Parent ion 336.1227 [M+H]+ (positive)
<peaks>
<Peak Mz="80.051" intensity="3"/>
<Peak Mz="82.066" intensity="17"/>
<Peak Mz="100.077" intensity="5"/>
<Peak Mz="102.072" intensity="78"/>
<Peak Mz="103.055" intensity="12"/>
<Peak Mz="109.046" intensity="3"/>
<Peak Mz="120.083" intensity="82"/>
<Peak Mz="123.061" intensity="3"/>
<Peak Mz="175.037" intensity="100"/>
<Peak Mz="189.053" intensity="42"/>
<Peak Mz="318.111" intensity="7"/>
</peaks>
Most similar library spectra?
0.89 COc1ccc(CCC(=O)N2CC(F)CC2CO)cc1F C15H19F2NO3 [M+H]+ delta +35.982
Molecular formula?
C15H17F4NO3
Assigned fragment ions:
120.083 C5H11FNO+, 102.072 C5H9FN+, 82.066 C5H8N+
Best-matching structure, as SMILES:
O=C(CCc1ccc(OC(F)(F)F)cc1)N1CC(F)CC1CO
State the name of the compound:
1-[(2S,4S)-4-fluoro-2-(hydroxymethyl)pyrrolidin-1-yl]-3-[4-(trifluoromethoxy)phenyl]propan-1-one
Instrument:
Bruker timsTOF Pro 2
Energy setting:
40 eV
Collision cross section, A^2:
165.6
